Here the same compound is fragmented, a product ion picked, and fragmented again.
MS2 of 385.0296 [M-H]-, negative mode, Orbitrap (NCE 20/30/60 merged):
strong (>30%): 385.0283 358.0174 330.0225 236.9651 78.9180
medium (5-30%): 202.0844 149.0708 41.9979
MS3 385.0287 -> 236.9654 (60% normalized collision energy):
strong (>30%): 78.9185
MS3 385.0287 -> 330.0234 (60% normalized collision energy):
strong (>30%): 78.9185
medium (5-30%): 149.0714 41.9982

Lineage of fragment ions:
C17H14BrN4O2- -(C2HNO)-> C15H13BrN3O-
Formula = C17H15BrN4O2
Smiles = O=C(Cn1c2c(c(=O)n3ncnc13)CCCC2)c1ccc(Br)cc1
